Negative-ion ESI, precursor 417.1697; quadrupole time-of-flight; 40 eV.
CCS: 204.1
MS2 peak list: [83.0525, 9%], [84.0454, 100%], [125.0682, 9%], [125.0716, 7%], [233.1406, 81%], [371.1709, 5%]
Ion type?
[M+HCOO]-
Molecular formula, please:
C20H25ClN4O
Propose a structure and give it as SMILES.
Cn1ccnc1C1CN(CCc2ccc(Cl)cc2)CC1NC(=O)C1CC1
